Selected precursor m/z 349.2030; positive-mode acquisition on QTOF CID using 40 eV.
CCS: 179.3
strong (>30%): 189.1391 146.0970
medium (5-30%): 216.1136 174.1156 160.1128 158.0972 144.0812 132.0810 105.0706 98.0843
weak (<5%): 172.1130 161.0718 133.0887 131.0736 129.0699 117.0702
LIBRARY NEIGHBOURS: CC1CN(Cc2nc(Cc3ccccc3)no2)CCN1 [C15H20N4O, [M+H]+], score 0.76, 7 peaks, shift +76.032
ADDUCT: [M+H]+
FORMULA: C21H24N4O
PRECURSOR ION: C21H25N4O+
FRAGMENTS: 189.1391 C12H17N2+; 160.1128 C11H14N+; 146.0970 C10H12N+
SMILES: CN1CCN(Cc2nc3ccccc3c(=O)n2C)C(c2ccccc2)C1
NAME: 3-methyl-2-[(4-methyl-2-phenylpiperazin-1-yl)methyl]-3,4-dihydroquinazolin-4-one
